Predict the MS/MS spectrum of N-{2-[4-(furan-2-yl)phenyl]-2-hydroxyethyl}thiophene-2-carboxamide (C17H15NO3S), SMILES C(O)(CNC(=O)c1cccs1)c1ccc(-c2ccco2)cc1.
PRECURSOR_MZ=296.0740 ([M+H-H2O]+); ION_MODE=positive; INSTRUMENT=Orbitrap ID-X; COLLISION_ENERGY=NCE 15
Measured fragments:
{"m_z": [110.9898, 152.0162, 171.0440, 212.0704, 253.0680, 296.0740], "RelativeIntensity": [100, 3, 24, 8, 3, 33]}
